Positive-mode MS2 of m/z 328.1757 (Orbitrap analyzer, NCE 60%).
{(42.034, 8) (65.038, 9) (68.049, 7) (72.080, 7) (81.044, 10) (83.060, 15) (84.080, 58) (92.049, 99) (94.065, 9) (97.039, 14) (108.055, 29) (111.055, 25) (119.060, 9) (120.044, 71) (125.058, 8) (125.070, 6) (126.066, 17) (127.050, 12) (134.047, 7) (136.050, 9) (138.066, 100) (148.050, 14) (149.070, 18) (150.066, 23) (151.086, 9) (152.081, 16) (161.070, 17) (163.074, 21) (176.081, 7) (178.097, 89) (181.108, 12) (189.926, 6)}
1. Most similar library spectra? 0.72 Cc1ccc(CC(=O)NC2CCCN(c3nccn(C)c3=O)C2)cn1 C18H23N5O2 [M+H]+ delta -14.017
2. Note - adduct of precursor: [M+H]+
3. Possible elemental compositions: C16H25NO6 (+0.7 ppm), C14H25ClF3N3 (-1.5 ppm), C17H21N5O2 (-3.4 ppm); 15 CHNOPSFCl formulas within 5 ppm
4. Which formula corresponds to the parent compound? C17H21N5O2
5. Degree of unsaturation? 10
6. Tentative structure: COc1nccnc1N1CCC(N(C)C(=O)Cc2cccnc2)C1
